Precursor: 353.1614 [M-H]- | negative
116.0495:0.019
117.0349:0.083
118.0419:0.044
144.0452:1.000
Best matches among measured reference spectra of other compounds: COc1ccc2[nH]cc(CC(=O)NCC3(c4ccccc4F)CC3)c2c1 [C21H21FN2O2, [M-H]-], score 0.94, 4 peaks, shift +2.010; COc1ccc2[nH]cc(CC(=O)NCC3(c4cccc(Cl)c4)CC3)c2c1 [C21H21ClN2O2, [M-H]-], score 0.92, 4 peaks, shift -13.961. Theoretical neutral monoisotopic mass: 354.1692. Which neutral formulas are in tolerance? C19H22N4O3 (-1.5 ppm), C18H30Cl2F2 (-1.7 ppm), C18H27ClN2O3 (-6.6 ppm), C15H30O7S (-7.2 ppm), C11H27ClN8OS (-8.6 ppm); 55 CHNOPSFCl formulas within 10 ppm. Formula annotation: C19H22N4O3. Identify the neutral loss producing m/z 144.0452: C10H15N3O2. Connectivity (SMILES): COc1ccc2[nH]cc(CC(=O)Nc3cnn(CC4CCCO4)c3)c2c1. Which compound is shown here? 2-(5-methoxy-1H-indol-3-yl)-N-{1-[(oxolan-2-yl)methyl]-1H-pyrazol-4-yl}acetamide. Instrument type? Bruker timsTOF Pro 2. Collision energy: 60 eV. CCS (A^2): 191.9.
